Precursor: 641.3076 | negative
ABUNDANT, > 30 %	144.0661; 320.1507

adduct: [2M-H]-
formula: C17H23NO5
fragments: 320.1507 C17H22NO5-, 144.0661 C6H10NO3-
name: 3-hydroxy-1-{2-[3-(propan-2-yloxy)phenyl]acetyl}piperidine-3-carboxylic acid
smiles: CC(C)Oc1cccc(CC(=O)N2CCCC(O)(C(=O)O)C2)c1
instrument: Bruker timsTOF Pro 2
collision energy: 40 eV
ccs: 248.5
